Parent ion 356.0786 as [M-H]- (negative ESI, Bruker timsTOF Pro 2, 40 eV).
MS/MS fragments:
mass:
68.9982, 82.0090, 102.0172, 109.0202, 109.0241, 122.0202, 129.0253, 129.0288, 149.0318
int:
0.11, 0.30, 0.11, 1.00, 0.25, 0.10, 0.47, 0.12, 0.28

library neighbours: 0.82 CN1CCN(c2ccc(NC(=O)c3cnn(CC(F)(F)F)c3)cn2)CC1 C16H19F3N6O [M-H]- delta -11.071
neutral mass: 357.0856
formula: C16H15ClF3N3O
fragments: 149.0318 C5H4F3N2-, 109.0202 C5H2FN2-
smiles: O=C(NCC1(c2cccc(Cl)c2)CC1)c1cnn(CC(F)(F)F)c1
